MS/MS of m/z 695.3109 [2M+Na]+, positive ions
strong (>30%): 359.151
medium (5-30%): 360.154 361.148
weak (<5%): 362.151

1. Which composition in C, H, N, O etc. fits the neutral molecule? C18H25ClN2O2
2. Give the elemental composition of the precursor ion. C36H50Cl2N4NaO4+
3. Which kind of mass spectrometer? Bruker timsTOF Pro 2
4. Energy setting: stepped 20/40/60 eV
5. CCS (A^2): 258.9
